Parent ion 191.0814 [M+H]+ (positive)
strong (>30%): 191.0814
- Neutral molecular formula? C10H10N2O2
- Formula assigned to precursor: C10H11N2O2+
- MS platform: Orbitrap ID-X
- Collision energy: NCE 20%
